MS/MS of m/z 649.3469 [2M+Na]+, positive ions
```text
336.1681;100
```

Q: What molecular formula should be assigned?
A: C18H23N3O2
Q: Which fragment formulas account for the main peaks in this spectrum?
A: 336.1681 C18H23N3NaO2+
Q: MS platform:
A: Bruker timsTOF Pro 2
Q: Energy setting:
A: stepped 20/40/60 eV
Q: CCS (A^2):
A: 263.0
